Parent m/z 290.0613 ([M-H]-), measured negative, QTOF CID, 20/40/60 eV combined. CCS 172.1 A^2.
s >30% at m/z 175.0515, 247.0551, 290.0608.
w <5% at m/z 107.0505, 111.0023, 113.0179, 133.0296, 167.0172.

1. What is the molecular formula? C13H13N3O3S
2. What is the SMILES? NC(=O)Cc1csc(NC(=O)C2CC2c2ccco2)n1
3. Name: N-[4-(carbamoylmethyl)-1,3-thiazol-2-yl]-2-(furan-2-yl)cyclopropane-1-carboxamide
